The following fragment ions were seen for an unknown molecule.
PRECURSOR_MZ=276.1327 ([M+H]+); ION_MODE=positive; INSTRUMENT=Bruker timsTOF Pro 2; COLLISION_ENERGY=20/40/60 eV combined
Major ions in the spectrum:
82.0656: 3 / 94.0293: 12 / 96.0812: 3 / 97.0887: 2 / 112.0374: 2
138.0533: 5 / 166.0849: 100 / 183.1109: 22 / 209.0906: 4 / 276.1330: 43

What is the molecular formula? C12H16F3N3O. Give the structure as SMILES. CN1CC(NC(=O)c2ccc[nH]2)CCC1C(F)(F)F.
